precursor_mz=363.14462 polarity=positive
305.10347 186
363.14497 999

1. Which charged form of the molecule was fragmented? [M]+
2. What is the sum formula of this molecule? C20H19N4O3+
3. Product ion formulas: 305.10347 C17H13N4O2+
4. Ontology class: Benzenoids > Naphthalenes
5. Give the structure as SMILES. COCCn1c2c([n+](Cc3cnccn3)c1C)C(=O)c1ccccc1C2=O
6. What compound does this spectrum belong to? Sepantronium
7. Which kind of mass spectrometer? Orbitrap ID-X
8. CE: NCE 20%
